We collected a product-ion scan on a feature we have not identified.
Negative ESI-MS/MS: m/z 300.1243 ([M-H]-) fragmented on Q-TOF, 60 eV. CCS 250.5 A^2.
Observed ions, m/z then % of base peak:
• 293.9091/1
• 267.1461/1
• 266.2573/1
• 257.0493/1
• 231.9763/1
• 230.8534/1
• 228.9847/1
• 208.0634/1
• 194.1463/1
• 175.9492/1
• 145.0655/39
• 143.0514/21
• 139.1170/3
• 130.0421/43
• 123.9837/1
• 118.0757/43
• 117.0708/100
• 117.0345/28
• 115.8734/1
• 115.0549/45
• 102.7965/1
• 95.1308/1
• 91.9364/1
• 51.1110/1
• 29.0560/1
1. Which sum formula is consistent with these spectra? C17H19NO4
2. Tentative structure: C1N(C(=O)c2oc3c(C)cccc3c2C)CCC1(C)C(=O)O
